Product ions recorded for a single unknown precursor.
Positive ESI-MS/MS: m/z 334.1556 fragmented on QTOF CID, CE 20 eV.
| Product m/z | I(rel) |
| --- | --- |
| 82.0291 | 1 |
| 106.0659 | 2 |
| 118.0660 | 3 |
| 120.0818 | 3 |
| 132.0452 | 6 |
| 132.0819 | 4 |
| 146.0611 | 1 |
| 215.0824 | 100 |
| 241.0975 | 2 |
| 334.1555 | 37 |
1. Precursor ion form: [M+H]+
2. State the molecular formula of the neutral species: C20H19N3O2
3. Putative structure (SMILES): c1cccc2c1N(Cc1ccccc1NC(=O)c1cc(C)no1)CC2
